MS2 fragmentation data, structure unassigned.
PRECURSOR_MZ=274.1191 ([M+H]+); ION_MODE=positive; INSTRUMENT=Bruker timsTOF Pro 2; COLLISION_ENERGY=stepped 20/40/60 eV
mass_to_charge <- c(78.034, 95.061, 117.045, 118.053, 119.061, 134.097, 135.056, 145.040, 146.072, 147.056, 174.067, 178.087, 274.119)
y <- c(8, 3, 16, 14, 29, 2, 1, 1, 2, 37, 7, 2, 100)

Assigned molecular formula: C14H15N3O3. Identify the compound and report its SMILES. CC1(C(=O)O)CCN(C(=O)c2ccc3nccn3c2)C1.
